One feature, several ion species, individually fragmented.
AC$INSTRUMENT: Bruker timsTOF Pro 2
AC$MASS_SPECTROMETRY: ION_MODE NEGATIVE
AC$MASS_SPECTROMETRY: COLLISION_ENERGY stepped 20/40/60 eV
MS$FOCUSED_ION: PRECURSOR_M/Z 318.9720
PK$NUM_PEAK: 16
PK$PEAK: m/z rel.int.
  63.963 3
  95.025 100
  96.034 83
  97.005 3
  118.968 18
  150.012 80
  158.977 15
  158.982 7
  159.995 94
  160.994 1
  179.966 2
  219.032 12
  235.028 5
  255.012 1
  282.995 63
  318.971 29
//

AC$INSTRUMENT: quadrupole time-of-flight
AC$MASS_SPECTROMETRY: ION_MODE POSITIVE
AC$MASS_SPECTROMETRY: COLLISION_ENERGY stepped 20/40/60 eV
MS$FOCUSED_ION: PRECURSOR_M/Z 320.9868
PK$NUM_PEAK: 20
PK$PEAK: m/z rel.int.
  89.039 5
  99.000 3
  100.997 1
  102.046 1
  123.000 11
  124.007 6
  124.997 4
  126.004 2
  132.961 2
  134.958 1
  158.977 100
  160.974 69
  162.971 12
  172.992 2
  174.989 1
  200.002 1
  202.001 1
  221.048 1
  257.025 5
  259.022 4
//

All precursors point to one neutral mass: 319.9793 from 318.9720 as [M-H]-; 319.9795 from 320.9868 as [M+H]+.
1. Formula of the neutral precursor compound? C11H10Cl2N2O3S
2. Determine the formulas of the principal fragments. from the [M-H]- precursor, 282.995 C11H8ClN2O3S-; 158.977 C7H5Cl2-; 96.034 C4H4N2O-; 95.025 C4H3N2O-
3. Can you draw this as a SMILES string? Cc1noc(CS(=O)(=O)Cc2ccc(Cl)cc2Cl)n1
